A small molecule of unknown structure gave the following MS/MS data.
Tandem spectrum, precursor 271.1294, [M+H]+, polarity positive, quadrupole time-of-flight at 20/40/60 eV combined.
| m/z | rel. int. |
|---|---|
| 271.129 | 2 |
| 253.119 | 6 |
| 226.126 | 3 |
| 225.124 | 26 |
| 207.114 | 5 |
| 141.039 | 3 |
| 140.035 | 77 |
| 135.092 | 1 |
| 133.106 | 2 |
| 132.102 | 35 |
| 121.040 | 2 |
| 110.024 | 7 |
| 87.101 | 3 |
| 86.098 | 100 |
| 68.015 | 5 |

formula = C12H18N2O5
name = 2-{[3-(hydroxymethyl)-5-methyl-1,2-oxazol-4-yl]formamido}hexanoic acid
smiles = C(O)c1noc(C)c1C(=O)NC(CCCC)C(=O)O
